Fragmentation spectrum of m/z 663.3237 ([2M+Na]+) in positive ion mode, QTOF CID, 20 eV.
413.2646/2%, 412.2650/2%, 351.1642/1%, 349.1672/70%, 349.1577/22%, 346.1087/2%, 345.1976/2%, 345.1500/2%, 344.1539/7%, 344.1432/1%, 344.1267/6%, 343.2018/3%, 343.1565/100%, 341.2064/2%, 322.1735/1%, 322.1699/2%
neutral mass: 320.1671
formula: C16H24N4OS
fragments: 343.1565 C16H24N4NaOS+
rdbe: 7
